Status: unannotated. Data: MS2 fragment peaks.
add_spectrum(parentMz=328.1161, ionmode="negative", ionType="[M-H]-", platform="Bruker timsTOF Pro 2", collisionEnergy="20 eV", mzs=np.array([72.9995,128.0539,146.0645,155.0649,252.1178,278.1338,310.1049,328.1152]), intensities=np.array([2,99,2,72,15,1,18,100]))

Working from [M-H]-: M = 328.1161 + 1.0073 = 329.1234 Da.
10 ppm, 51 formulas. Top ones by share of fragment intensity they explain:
C14H23N3O2S2 +0.6 ppm, 100%
C13H25ClFNO3S +1.8 ppm, 100%
C11H21F2N3O4S +3.9 ppm, 99%
Fragment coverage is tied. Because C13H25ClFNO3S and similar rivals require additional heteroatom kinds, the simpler C14H23N3O2S2 is chosen (+0.6 ppm; RDBE 5).
Candidate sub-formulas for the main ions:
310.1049 C14H20N3OS2-, loss of water (H2O)
252.1178 C12H18N3OS-, loss of C2H4OS
155.0649 C7H11N2S-, loss of C7H11NO2S
128.0539 C6H10NS-, loss of C8H12N2O2S
On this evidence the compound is 2,2-dimethyl-N-[5-(2-methylpropyl)-1,3-thiazol-2-yl]-1-oxo-1lambda4-thiomorpholine-4-carboxamide (C14H23N3O2S2), SMILES C1CS(=O)C(C)(C)CN1C(=O)Nc1ncc(CC(C)C)s1.
